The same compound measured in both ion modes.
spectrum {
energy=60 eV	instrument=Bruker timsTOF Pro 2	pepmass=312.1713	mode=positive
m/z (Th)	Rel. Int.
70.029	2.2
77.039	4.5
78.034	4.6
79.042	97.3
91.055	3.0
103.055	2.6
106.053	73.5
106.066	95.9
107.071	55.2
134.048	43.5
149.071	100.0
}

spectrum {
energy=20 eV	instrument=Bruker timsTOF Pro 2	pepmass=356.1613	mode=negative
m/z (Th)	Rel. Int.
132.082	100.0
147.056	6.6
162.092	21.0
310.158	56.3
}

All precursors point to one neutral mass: 311.1640 from 312.1713 as [M+H]+, 311.1631 from 356.1613 as [M+HCOO]-.
- Deduce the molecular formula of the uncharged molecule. C18H21N3O2
- MS2 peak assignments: from the [M+HCOO]- precursor, 310.158 C18H20N3O2-, 162.092 C10H12NO-, 147.056 C8H7N2O-, 132.082 C9H10N-
- Structure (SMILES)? CC(NC(=O)N1CCOCC1c1ccccc1)c1cccnc1
- Molecule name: 3-phenyl-N-[1-(pyridin-3-yl)ethyl]morpholine-4-carboxamide
